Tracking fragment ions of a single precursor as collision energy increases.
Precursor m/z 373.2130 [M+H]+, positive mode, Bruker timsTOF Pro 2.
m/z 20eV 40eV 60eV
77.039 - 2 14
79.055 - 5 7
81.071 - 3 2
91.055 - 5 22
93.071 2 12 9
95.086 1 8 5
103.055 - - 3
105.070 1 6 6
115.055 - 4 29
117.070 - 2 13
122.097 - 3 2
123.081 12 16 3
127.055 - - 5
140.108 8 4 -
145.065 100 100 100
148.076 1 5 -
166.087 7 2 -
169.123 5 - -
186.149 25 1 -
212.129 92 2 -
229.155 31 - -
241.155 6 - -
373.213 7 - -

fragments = 229.155 C11H21N2O3+, 212.129 C11H18NO3+, 186.149 C10H20NO2+, 145.065 C10H9O+, 123.081 C8H11O+, 117.070 C9H9+, 115.055 C9H7+, 93.071 C7H9+
formula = C21H28N2O4
smiles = CCOC1CC(NC(=O)NCc2c(C)oc3ccccc23)C12CCOCC2
